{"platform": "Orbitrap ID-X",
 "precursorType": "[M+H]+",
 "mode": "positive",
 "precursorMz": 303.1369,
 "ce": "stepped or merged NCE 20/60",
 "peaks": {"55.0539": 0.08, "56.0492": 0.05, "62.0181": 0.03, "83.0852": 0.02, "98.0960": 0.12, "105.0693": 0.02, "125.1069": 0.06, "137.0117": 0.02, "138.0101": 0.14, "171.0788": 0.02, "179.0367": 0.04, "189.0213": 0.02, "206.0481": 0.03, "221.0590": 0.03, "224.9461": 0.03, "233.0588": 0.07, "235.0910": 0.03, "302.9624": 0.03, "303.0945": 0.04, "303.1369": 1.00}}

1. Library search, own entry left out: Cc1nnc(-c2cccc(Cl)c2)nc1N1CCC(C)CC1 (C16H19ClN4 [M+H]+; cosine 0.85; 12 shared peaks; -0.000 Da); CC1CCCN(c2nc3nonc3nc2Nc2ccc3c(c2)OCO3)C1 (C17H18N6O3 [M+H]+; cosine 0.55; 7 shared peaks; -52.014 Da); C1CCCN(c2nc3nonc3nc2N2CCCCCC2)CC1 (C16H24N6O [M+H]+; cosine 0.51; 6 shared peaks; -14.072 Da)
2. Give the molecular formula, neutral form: C21H18O2
3. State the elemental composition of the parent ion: C21H19O2+
4. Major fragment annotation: 233.0588 C16H9O2+; 138.0101 C10H2O+; 55.0539 C4H7+
5. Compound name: (3-benzoylbicyclo[2.2.1]hept-5-en-2-yl)(phenyl)methanone
6. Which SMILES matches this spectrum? O=C(c1ccccc1)C1C2C=CC(C2)C1C(=O)c1ccccc1
